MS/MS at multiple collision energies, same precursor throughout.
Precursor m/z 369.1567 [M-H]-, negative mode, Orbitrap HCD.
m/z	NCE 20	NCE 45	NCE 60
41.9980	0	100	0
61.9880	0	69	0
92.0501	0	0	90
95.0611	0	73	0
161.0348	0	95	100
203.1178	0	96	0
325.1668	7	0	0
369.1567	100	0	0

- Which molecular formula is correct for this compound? C19H22N4O4
- What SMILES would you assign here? C(=O)(c1ccc(NC(=O)c2cc(C)n(C)n2)cc1)N1CCC(C(=O)O)CC1
